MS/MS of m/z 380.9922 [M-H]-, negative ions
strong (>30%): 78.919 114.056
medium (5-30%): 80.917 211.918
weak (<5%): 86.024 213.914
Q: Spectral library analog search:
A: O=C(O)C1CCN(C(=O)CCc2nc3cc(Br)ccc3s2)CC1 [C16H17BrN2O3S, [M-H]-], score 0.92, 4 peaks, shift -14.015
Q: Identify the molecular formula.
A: C15H15BrN2O3S
Q: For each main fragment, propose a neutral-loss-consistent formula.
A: 211.918 C7H3BrNS-; 114.056 C5H8NO2-; 78.919 Br-
Q: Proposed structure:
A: Brc1ccc2sc(CCC(=O)N3CCCC3C(=O)O)nc2c1
Q: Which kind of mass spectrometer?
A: Bruker timsTOF Pro 2
Q: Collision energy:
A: 60 eV
Q: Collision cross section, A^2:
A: 184.2
